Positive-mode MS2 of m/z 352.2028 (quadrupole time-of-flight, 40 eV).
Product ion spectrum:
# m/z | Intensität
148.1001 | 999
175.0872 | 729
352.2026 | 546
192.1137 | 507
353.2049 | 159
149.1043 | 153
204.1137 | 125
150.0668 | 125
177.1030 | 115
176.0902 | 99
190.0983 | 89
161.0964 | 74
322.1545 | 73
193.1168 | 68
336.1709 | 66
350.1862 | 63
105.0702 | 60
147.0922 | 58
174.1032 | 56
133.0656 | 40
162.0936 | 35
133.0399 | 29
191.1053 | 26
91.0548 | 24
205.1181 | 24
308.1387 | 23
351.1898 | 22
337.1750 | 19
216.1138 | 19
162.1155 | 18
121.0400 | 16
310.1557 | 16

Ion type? [M+H]+. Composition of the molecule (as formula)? C21H25N3O2. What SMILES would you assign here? c1(N2CCCC2)ccc(C(=O)NCC2(c3ccccc3OC)CC2)cn1.
